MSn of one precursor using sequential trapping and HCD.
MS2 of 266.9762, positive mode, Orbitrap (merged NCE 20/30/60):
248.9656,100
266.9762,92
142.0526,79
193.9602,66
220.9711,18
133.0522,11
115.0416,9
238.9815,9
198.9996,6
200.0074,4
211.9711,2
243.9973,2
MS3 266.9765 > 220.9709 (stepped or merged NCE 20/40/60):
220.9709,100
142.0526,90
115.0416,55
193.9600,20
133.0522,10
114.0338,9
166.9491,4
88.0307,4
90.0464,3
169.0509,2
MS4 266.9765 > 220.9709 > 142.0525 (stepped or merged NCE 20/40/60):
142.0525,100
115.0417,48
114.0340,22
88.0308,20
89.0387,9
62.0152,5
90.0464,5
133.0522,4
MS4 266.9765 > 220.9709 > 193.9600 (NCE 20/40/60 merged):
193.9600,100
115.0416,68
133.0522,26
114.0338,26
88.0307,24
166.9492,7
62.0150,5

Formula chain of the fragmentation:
C10H8BrN2O2+ -(CH2O2)-> C9H6BrN2+ -(Br)-> C9H6N2+
C10H8BrN2O2+ -(CH2O2)-> C9H6BrN2+ -(CHN)-> C8H5BrN+
Q: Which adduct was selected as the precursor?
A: [M+H]+
Q: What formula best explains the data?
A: C10H7BrN2O2
Q: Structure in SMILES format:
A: O=C(O)c1cccc(-n2cc(Br)cn2)c1
Q: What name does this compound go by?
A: 3-(4-bromo-1H-pyrazol-1-yl)benzoic acid
